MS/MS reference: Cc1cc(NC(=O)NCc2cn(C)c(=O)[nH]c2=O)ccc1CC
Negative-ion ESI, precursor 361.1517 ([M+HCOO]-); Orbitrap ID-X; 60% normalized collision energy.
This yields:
[41.998,100%] [CNO-]
[44.998,18%]
[154.062,8%] [C6H8N3O2-]
[134.097,7%] [C9H12N-]
